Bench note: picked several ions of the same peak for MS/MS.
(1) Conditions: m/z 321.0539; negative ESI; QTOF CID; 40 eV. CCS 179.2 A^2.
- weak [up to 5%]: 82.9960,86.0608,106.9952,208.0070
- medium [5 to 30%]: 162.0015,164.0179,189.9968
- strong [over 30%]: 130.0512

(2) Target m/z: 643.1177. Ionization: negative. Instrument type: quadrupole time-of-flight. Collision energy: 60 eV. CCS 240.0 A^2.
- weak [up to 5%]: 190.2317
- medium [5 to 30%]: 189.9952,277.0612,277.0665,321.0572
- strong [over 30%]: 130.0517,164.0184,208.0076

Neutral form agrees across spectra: 322.0612 from 321.0539 as [M-H]-; 322.0625 from 643.1177 as [2M-H]-.
Q: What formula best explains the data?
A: C14H14N2O5S
Q: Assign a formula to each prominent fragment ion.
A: from the [M-H]- precursor, 189.9968 C9H4NO2S-, 164.0179 C8H6NOS-, 162.0015 C8H4NOS-, 130.0512 C5H8NO3-
Q: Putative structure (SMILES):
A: O=C(O)C1COCCN1C(=O)Cc1coc(-c2cccs2)n1
